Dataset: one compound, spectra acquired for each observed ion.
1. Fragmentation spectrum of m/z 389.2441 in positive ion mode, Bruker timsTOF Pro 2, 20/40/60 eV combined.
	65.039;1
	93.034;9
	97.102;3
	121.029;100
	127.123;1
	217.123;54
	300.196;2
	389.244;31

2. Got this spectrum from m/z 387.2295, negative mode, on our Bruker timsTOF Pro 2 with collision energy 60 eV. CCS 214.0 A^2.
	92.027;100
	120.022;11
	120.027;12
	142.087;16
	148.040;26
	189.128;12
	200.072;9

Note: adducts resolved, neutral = 388.2368 from 389.2441 as [M+H]+, 388.2368 from 387.2295 as [M-H]-.
- Formula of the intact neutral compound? C22H32N2O4
- Fragment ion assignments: from the [M+H]+ precursor, 217.123 C14H17O2+, 121.029 C7H5O2+, 93.034 C6H5O+
- Annotated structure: CN(CC(=O)O)C1CCN(C(=O)c2ccc(OCC3CCCCC3)cc2)CC1
